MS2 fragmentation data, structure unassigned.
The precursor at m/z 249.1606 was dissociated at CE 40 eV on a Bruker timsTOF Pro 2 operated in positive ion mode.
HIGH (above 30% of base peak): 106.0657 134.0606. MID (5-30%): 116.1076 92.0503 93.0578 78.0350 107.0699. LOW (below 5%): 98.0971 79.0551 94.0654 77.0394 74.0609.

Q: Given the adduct [M+H]+, what is the neutral mass? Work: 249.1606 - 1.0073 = 248.1533 Da.
How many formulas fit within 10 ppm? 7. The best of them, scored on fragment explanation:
C7H20N8S +0.6 ppm, 10%
C11H21FN2O3 -1.2 ppm, 18%
C14H20N2O2 +3.4 ppm, 93%
C7H17FN8O +9.6 ppm, 46%
Fragment-based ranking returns C14H20N2O2; error = +3.4 ppm, RDBE = 6.
How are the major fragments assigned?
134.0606 C8H8NO+, loss of C6H13NO
116.1076 C6H14NO+, loss of C8H7NO
106.0657 C7H8N+, loss of C7H13NO2
98.0971 C6H12N+, loss of C8H9NO2
94.0654 C6H8N+, loss of C8H13NO2
93.0578 C6H7N+, loss of C8H14NO2
92.0503 C6H6N+, loss of C8H15NO2
79.0551 C6H7+, loss of C8H14N2O2
78.0350 C5H4N+, loss of C9H17NO2
Which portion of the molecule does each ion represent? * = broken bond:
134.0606 *C(=O)CCc1cccnc1
116.1076 *N1CCOC(CC)C1
106.0657 *CCc1cccnc1
94.0654 *Cc1cccnc1
This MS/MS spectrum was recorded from c1cncc(CCC(=O)N2CCOC(CC)C2)c1, which has the formula C14H20N2O2.
